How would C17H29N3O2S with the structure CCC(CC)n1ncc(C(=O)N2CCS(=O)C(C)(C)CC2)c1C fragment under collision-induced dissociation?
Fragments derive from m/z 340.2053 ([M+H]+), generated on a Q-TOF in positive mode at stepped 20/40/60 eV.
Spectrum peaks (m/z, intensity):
{"m_z": [77.006, 88.022, 106.033, 109.040, 144.085, 162.096, 179.119, 270.129, 340.206], "h": [2, 7, 2, 79, 5, 4, 25, 9, 100], "annotation": ["C2H5OS+", "C3H6NS+", "C3H8NOS+", "C5H5N2O+", "C7H14NS+", "C7H16NOS+", "C10H15N2O+", "C12H20N3O2S+", "C17H30N3O2S+"]}
